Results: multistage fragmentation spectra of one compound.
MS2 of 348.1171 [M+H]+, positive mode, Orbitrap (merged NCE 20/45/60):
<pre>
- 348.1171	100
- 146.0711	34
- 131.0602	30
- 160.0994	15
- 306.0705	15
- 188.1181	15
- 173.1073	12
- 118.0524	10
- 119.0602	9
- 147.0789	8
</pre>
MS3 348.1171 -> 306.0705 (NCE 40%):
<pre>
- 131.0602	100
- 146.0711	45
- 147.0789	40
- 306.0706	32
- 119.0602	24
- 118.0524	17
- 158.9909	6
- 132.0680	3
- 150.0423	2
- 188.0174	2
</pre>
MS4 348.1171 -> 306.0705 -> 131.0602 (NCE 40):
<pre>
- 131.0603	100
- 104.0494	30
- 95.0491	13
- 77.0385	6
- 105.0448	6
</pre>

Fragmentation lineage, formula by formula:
C17H19FN3O2S+ -(C3H6)-> C14H13FN3O2S+ -(C6H6FNO2S)-> C8H7N2+
Suggest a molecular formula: C17H18FN3O2S. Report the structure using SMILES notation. CCCn1cnc2cc(CNS(=O)(=O)c3ccc(F)cc3)ccc21. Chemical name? 4-FLUORO-N-[(1-PROPYL-1H-1,3-BENZODIAZOL-5-YL)METHYL]BENZENE-1-SULFONAMIDE.
